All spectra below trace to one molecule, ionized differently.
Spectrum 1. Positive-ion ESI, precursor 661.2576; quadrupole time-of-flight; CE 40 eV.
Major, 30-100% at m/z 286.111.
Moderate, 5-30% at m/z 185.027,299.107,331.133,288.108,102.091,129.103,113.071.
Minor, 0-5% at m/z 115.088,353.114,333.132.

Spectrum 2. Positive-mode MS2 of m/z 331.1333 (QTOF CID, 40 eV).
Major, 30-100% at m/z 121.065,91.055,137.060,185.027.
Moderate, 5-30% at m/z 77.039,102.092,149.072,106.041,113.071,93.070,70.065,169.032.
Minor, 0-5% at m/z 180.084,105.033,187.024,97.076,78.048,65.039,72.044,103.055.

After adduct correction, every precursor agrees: 330.1252 from 661.2576 as [2M+H]+; 330.1260 from 331.1333 as [M+H]+.
{"formula": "C14H22N2O5S", "fragments": "from the [2M+H]+ precursor, 286.111 C13H20NO4S+; 185.027 C8H9O3S+; 129.103 C6H13N2O+; 113.071 C5H9N2O+; 102.091 C5H12NO+", "smiles": "O=S(=O)(c1ccc(OC)c(C)c1)N(CCOC)C(C)C(N)=O"}
